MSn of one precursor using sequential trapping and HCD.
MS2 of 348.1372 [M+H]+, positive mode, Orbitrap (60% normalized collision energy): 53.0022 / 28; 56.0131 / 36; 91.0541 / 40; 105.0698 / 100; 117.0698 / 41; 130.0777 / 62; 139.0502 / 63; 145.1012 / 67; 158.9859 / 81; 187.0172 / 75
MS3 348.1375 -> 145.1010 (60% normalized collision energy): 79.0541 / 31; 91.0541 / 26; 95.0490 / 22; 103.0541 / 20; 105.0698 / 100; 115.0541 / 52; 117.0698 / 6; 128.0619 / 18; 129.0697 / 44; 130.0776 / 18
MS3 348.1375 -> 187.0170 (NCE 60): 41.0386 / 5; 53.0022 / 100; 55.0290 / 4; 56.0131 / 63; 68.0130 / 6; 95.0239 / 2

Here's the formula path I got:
C17H22N3O3S+ -(C6H9N3O3S)-> C11H13+
C17H22N3O3S+ -(C11H15N)-> C6H7N2O3S+
1. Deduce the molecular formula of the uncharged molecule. C17H21N3O3S
2. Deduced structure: O1CCCn2ncc(S(=O)(=O)N3CCCC3c3cccc(C)c3)c21
